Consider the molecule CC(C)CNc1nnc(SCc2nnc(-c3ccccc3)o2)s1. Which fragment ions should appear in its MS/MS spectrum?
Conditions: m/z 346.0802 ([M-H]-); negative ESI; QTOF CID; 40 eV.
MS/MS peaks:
strong (>30%): 187.0244
medium (5-30%): 89.9486 143.9703 [C3H2N3S2-]
weak (<5%): 97.0770 130.9613
CCS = 182.2
